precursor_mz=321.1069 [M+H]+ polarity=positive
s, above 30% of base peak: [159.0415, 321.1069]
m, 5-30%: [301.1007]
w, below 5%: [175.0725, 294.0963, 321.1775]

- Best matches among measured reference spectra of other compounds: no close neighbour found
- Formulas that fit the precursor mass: C14H11F3N6 (-0.3 ppm), C18H21ClOS (-1.7 ppm), C14H19F2O4P (+2.3 ppm), C8H21FN4O4S2 (+2.5 ppm), C9H21ClN2O8 (+3.1 ppm); 32 CHNOPSFCl formulas within 5 ppm
- Formula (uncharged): C14H11F3N6
- Can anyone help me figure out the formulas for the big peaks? 301.1007 C14H11F2N6+; 159.0415 C8H6F3+
- Parent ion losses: FH (hydrogen fluoride) to 301.1007
- What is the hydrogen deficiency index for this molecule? 11
- SMILES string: FC(F)(F)c1cccc(CNc2cc(-n3cncn3)ncn2)c1
- Which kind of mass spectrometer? Orbitrap ID-X
- Which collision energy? NCE 30%
